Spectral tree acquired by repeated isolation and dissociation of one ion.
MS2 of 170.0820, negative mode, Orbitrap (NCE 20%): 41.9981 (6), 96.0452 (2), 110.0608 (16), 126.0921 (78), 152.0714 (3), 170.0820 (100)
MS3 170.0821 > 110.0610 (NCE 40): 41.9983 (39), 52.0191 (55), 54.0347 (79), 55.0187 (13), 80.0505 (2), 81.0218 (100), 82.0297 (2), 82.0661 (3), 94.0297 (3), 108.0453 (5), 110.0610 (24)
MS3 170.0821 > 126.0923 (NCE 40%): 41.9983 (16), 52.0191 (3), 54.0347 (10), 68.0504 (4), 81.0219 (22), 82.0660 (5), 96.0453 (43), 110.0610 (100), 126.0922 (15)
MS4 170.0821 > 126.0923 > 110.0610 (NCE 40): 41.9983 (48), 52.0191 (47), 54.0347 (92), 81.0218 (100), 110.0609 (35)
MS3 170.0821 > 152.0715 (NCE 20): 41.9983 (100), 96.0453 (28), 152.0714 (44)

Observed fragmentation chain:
C8H12NO3- -(C2H4O2)-> C6H8NO-
C8H12NO3- -(CO2)-> C7H12NO- -(CH4)-> C6H8NO-
C8H12NO3- -(H2O)-> C8H10NO2-
What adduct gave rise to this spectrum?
[M-H]-
What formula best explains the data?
C8H13NO3
SMILES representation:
CC1(CCC(=O)O)CCC(=O)N1
